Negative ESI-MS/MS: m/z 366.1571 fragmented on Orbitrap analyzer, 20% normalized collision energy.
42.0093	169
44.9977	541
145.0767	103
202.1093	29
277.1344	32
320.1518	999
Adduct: [M+HCOO]-
Neutral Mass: 321.1590
Candidate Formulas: C18H19N5O (-0.2 ppm), C18H27NS2 (+1.3 ppm), C15H28FNOS2 (-2.3 ppm), C17H23NO5 (+4.0 ppm); 13 CHNOPSFCl formulas within 5 ppm
Formula: C18H19N5O
Smiles: c1ccccc1CC(=O)NCc1nnnn1-c1ccc(C)c(C)c1
